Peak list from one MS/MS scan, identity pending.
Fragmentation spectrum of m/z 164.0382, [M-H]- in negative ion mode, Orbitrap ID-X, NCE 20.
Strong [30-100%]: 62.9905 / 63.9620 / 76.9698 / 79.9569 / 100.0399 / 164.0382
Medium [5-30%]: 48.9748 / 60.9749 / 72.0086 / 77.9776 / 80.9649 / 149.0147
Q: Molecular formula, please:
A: C5H11NO3S
Q: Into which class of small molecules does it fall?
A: Organic acids and derivatives > Carboxylic acids and derivatives > Amino acids, peptides, and analogues
Q: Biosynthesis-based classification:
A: Amino acids and Peptides; Small peptides
Q: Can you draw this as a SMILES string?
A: C[S+]([O-])CCC(N)C(=O)O
